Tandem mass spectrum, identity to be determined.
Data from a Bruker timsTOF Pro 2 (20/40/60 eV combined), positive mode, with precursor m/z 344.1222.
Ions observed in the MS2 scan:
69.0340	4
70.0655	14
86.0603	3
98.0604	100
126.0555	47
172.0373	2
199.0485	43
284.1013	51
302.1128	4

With [M+H]+ as the ion type, we get M = 344.1222 - 1.0073 = 343.1149.
Taking C15H16F3N3O3 from the 70 candidates at 10 ppm (+1.6 ppm error, RDBE 8).
Fragment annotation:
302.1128 C13H15F3N3O2+, loss of ketene (C2H2O)
284.1013 C13H13F3N3O+, loss of C2H4O2
199.0485 C9H6F3N2+, loss of C6H11NO3
98.0604 C5H8NO+, loss of C10H9F3N2O2
86.0603 C4H8NO+, loss of C11H9F3N2O2
70.0655 C4H8N+, loss of C11H9F3N2O3; pyrrolinium (proline/pyrrolidine immonium)
69.0340 C4H5O+, loss of C11H12F3N3O2
It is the C15H16F3N3O3 compound drawn as CC(=O)Nc1ccc(C(F)(F)F)cc1NC(=O)CN1CCCC1=O.
